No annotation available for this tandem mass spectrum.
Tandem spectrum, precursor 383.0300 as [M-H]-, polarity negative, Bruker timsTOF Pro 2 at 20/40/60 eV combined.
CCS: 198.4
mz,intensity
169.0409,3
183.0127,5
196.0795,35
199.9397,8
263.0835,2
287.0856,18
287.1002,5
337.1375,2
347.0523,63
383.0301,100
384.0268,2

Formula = C16H17ClN2O3S2
Name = 3-{1-[2-(5-chlorothiophen-2-yl)-1,3-thiazole-4-carbonyl]piperidin-3-yl}propanoic acid
Smiles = O=C(O)CCC1CCCN(C(=O)c2csc(-c3ccc(Cl)s3)n2)C1
